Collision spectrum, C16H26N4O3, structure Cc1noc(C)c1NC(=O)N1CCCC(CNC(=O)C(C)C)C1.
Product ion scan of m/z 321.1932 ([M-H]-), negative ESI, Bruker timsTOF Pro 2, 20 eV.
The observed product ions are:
mz,intensity,formula
96.009,11,
98.025,7,
137.036,3,C6H5N2O2-
138.043,11,C6H6N2O2-
181.134,4,C10H17N2O-
183.151,100,C10H19N2O-
225.160,17,
280.168,87,C14H22N3O3-
321.195,23,C16H25N4O3-
Collision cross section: 177.8
